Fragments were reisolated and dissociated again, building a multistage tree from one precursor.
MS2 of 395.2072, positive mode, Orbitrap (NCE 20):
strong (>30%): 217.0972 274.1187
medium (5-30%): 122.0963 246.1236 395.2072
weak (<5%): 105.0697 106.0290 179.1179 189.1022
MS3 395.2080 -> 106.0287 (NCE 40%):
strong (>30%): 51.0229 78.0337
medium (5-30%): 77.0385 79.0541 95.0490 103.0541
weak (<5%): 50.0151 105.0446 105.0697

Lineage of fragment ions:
C22H27N4O3+ -(C16H23N3O2)-> C6H4NO+
Q: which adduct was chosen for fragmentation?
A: [M+H]+
Q: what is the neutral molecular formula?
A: C22H26N4O3
Q: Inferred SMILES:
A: O=C(CNC(=O)C1CCCN(C(=O)c2ccncc2)C1)NCCc1ccccc1
Q: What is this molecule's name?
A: N-(2-phenylethyl)-2-{[1-(pyridine-4-carbonyl)piperidin-3-yl]formamido}acetamide
